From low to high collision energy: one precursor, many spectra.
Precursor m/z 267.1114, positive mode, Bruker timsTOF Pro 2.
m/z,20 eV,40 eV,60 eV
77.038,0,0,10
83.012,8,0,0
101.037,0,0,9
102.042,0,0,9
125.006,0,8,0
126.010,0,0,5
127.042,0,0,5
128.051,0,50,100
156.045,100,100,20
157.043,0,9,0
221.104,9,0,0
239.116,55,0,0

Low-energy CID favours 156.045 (C10H6NO+), whereas high-energy CID favours 128.051 (C9H6N+).
adduct	[M+H-H2O]+
formula	C16H16N2O3
smiles	c1ccnc2c(C(=O)NC3(C(=O)O)CCCC3)cccc12
name	1-(quinoline-8-amido)cyclopentane-1-carboxylic acid
